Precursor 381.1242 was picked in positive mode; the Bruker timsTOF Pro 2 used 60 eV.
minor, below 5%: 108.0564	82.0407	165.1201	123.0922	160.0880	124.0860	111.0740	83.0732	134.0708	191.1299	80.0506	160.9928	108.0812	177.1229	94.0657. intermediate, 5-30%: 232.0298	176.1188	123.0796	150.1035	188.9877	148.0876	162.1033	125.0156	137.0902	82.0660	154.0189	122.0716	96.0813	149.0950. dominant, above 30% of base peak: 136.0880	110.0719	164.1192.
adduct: [M+H]+
precursor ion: C18H23Cl2N4O+
formula: C18H22Cl2N4O
rdbe: 9
smiles: Clc1ccc(OCCN2CCCC(c3nnc4n3CCC4)C2)c(Cl)c1
